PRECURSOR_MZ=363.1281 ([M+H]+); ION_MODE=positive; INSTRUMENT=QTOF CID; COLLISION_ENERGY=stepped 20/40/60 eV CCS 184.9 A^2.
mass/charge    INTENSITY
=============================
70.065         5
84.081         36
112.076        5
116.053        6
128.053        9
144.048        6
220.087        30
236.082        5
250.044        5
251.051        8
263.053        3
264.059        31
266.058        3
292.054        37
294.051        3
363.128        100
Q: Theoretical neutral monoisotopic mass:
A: 362.1201
Q: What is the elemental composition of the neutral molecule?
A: C20H18N4OS
Q: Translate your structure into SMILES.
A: O=C(CSc1nc2ccccc2c2nc3ccccc3n12)N1CCCC1
